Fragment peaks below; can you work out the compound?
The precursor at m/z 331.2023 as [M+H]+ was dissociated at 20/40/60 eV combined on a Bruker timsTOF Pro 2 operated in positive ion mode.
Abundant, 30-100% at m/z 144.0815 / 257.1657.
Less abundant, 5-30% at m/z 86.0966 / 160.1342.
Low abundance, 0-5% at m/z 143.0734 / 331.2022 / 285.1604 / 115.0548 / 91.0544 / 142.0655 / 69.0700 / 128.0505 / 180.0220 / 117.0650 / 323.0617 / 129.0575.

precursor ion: C19H27N2O3+
formula: C19H26N2O3
rdbe: 8
groups: ester, amide, benzene ring, indole
name: ethyl (2S)-3,3-dimethyl-2-[2-(4-methyl-1H-indol-3-yl)acetamido]butanoate
smiles: [nH]1cc(CC(=O)NC(C(=O)OCC)C(C)(C)C)c2c(C)cccc12
